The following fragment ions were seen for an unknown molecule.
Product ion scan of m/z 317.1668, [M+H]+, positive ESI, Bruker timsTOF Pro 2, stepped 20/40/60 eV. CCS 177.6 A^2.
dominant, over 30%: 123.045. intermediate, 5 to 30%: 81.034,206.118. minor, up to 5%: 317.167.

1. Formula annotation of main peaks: 206.118 C12H16NO2+; 123.045 C7H7O2+; 81.034 C5H5O+
2. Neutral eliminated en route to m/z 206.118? C6H6FN
3. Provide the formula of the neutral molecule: C18H21FN2O2
4. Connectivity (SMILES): Cc1cc(C(=O)N2CCC(Nc3ccccc3F)CC2)c(C)o1
